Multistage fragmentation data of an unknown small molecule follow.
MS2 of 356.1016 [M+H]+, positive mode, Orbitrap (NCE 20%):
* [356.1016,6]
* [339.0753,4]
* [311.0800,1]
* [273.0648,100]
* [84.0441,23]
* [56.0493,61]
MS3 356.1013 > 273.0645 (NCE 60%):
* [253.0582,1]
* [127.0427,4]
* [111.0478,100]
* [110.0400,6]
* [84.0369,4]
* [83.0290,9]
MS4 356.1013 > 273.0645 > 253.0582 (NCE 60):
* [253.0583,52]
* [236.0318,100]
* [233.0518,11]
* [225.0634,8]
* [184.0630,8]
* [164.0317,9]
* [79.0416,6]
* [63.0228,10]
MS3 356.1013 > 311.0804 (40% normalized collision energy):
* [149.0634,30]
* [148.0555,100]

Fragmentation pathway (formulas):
C16H14F4N3O2+ -(C4H5NO)-> C12H9F4N2O+ -(FH)-> C12H8F3N2O+
C16H14F4N3O2+ -(CH3NO)-> C15H11F4N2O+
Which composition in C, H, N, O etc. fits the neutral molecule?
C16H13F4N3O2
Structure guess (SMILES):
NC1(C(=O)Nc2ccc(Oc3ccc(C(F)(F)F)cn3)c(F)c2)CC1
